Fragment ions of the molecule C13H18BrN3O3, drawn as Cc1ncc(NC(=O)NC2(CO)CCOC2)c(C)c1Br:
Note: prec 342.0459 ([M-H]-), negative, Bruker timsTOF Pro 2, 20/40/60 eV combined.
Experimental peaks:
<142.0506, 100> "C6H8NO3-" | <78.9190, 57> "Br-" | <198.9877, 51> "C7H8BrN2-" | <342.0445, 9> "C13H17BrN3O3-"
